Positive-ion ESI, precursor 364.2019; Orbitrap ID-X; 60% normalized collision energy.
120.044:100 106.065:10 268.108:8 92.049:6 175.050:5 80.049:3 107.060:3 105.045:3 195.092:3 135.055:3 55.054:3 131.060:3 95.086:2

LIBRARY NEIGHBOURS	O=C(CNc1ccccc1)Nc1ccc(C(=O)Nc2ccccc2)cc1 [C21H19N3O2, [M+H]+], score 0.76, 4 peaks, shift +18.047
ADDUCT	[M+H]+
NEUTRAL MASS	363.1947
FORMULA	C22H25N3O2
PRECURSOR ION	C22H26N3O2+
SMILES	O=C1C(c2cccnc2)N(CC2CCCCC2)C(=O)CN1c1ccccc1
NAME	4-(CYCLOHEXYLMETHYL)-1-PHENYL-3-(PYRIDIN-3-YL)PIPERAZINE-2,5-DIONE
